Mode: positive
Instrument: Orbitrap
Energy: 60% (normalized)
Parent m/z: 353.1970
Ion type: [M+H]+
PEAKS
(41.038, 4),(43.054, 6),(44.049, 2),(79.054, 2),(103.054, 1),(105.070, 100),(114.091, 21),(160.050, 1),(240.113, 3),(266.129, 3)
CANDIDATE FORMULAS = C20H24N4O2 (-0.6 ppm), C20H32OS2 (+0.8 ppm), C15H25ClN8 (+1.9 ppm), C17H30F2O3S (+3.8 ppm); 19 CHNOPSFCl formulas within 5 ppm
FORMULA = C20H24N4O2
FRAGMENTS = 240.113 C14H14N3O+, 114.091 C6H12NO+, 105.070 C8H9+, 43.054 C3H7+, 41.038 C3H5+
SMILES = Cc1cccc(Cn2c(=O)n(CCNC(=O)C(C)C)c3ncccc32)c1
NAME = 2-METHYL-N-(2-{1-[(3-METHYLPHENYL)METHYL]-2-OXO-1H,2H,3H-IMIDAZO[4,5-B]PYRIDIN-3-YL}ETHYL)PROPANAMIDE
